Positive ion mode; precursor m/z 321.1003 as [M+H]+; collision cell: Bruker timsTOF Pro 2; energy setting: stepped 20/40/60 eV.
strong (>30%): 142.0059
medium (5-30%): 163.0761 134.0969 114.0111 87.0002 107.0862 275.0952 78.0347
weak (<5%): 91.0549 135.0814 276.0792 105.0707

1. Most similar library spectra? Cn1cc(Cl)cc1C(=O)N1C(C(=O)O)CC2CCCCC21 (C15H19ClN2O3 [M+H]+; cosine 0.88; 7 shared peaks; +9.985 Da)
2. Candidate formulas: C16H17ClN2O3 (+0.8 ppm), C14H13FN4O4 (+2.9 ppm), C10H22Cl2N2O5 (+7.6 ppm), C16H17ClF4 (-7.7 ppm); 76 CHNOPSFCl formulas within 10 ppm
3. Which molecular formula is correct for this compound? C16H17ClN2O3
4. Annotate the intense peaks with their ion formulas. 163.0761 C10H11O2+, 142.0059 C6H5ClNO+, 134.0969 C9H12N+
5. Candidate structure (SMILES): Cc1cc(C)cc(C(NC(=O)c2cc(Cl)cn2C)C(=O)O)c1
